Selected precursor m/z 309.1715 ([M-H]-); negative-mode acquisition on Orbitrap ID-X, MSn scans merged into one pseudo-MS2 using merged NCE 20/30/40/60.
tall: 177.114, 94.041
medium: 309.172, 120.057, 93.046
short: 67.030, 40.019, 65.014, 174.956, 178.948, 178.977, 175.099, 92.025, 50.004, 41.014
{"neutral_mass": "310.1794", "precursor_ion": "C18H21N4O-", "fragments": "177.114 C9H13N4-; 120.057 C6H6N3-; 94.041 C4H4N3-; 93.046 C5H5N2-", "formula": "C18H22N4O", "rdbe": "10", "groups": "amide, benzene ring, piperidine, pyrimidine", "smiles": "O=C(CCc1ccccc1)N1CCC(Nc2ccncn2)CC1"}
